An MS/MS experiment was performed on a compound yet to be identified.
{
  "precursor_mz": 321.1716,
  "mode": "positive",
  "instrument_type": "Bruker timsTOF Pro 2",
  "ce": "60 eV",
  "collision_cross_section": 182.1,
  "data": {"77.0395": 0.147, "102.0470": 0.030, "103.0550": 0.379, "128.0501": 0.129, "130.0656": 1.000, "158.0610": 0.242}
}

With [M+H]+ as the ion type, we get M = 321.1716 - 1.0073 = 320.1643.
We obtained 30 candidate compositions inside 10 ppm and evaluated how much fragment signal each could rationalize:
C16H21FN4O2 -1.7 ppm, 100%
C19H20N4O +1.9 ppm, 100%
C17H25N2O2P -3.3 ppm, 100%
Parsimony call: C19H20N4O (+1.9 ppm, RDBE 12) beats C16H21FN4O2, which covers the fragments equally but needs more heteroatom kinds.
Explaining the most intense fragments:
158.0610 C10H8NO+, loss of C9H13N3
130.0656 C9H8N+, loss of C10H13N3O
128.0501 C9H6N+, loss of C10H15N3O
77.0395 C6H5+, loss of C13H16N4O; phenyl
Likely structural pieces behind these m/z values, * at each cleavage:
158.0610 *C(=O)c1ccc2ccn(C)c2c1
130.0656 *c1ccc2ccn(C)c2c1
128.0501 *c1ccc2ccn(C)c2c1
Note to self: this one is Cn1ccc2ccc(C(=O)Nc3cccnc3N3CCCC3)cc21, C19H20N4O.
